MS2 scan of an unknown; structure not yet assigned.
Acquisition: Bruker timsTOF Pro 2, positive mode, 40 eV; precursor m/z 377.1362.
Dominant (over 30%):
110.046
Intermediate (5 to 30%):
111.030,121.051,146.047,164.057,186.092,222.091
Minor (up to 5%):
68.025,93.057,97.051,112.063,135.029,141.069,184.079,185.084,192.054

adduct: [M+H]+
formula: C19H16N6O3
smiles: O=C(CCc1nc(-c2nnc[nH]2)no1)Nc1ccc(Oc2ccccc2)cc1
